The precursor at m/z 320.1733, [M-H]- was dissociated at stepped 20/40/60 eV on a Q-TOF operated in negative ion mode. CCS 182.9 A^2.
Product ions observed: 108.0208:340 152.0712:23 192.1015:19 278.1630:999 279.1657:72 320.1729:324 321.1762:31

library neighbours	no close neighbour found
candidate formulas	C15H23N5O3 (+1.5 ppm), C9H24N9O2P (+4.7 ppm), C15H26ClF2N3 (+7.0 ppm), C12H27N5O3S (-9.0 ppm); 17 CHNOPSFCl formulas within 10 ppm
formula	C15H23N5O3
fragments	278.1630 C13H20N5O2-, 108.0208 C4H2N3O-
groups	amide; piperidine; pyrazole
smiles	CC(=O)N1CCCCC1C(=O)Nc1cnn(CC(=O)N(C)C)c1
